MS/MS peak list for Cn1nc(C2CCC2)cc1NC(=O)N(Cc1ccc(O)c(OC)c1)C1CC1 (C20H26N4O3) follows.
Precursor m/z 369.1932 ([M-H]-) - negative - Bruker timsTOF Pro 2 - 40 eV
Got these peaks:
over 30%: 148.049, 150.103 [C8H12N3-], 162.056 [C9H8NO2-], 176.073 [C10H10NO2-], 177.079 [C8H9N4O-] | 5 to 30%: 122.072 [C6H8N3-], 123.045 [C7H7O2-], 135.045 [C8H7O2-], 147.032, 162.104 [C9H12N3-], 175.063 [C8H7N4O-], 190.134, 205.110 [C10H13N4O-], 233.141 [C12H17N4O-], 341.163 [C18H21N4O3-], 369.194 [C20H25N4O3-]
Collision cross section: 195.6
